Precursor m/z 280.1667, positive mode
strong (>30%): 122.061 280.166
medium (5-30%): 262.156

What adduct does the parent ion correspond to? [M+H]+. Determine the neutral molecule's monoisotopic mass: 279.1583. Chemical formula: C14H21N3O3. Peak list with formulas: 262.156 C14H20N3O2+; 122.061 C7H8NO+. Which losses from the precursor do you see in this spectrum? H2O (water) to 262.156. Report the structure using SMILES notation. COc1ccc(CN2CCCC(O)(CC(N)=O)C2)cn1. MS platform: Bruker timsTOF Pro 2. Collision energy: 20 eV.
